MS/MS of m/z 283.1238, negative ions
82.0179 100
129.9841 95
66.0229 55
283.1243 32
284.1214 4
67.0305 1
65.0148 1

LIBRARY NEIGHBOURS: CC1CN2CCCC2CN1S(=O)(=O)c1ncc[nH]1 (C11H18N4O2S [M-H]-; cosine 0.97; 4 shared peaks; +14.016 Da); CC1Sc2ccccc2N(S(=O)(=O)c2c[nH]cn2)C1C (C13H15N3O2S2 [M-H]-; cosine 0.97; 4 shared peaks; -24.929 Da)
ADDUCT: [M-H]-
FORMULA: C12H20N4O2S
RDBE: 5
NAME: 1'-(1H-imidazole-2-sulfonyl)-5'-methyl-1,3'-bipyrrolidine
SMILES: c1(S(=O)(=O)N2CC(N3CCCC3)CC2C)ncc[nH]1
INSTRUMENT: Bruker timsTOF Pro 2
COLLISION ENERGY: 40 eV
CCS: 163.8
